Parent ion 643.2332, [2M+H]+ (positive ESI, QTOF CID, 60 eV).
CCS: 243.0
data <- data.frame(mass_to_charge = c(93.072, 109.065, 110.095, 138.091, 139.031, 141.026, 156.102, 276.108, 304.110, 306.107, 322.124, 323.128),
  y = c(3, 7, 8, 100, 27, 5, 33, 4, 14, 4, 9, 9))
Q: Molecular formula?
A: C17H20ClNO3
Q: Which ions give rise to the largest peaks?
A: 156.102 C8H14NO2+, 139.031 C8H8Cl+, 138.091 C8H12NO+
Q: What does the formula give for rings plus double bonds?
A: 8
Q: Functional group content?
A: carboxylic acid, amide, benzene ring, piperidine, aryl chloride
Q: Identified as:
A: 6-[3-(2-chlorophenyl)propanoyl]-6-azaspiro[2.5]octane-1-carboxylic acid
Q: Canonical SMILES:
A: O=C(O)C1CC12CCN(C(=O)CCc1ccccc1Cl)CC2
